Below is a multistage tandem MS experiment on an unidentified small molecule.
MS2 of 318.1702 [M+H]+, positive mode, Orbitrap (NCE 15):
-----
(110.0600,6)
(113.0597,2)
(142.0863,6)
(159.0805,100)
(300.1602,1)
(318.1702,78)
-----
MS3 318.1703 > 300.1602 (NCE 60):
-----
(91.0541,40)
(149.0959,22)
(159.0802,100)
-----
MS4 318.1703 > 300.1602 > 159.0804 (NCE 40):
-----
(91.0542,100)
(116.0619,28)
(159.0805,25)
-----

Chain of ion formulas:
C18H24NO4+ -(H2O)-> C18H22NO3+ -(C7H11NO2)-> C11H11O+
Formula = C18H23NO4
Smiles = C1CCCc2cc(C(=O)N3CCC(COC)(C(=O)O)C3)ccc21
